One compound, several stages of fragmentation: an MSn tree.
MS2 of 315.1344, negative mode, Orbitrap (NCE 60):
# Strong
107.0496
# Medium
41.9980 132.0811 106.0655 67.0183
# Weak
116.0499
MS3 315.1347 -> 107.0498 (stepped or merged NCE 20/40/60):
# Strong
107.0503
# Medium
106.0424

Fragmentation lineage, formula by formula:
C17H19N2O4- -(C10H12N2O3)-> C7H7O-
Question: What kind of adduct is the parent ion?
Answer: [M-H]-
Question: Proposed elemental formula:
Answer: C17H20N2O4
Question: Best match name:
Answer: N-(3-{[2-(2-methylphenoxy)acetyl]amino}propyl)-2-furamide
Question: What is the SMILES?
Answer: Cc1ccccc1OCC(=O)NCCCNC(=O)c1ccco1
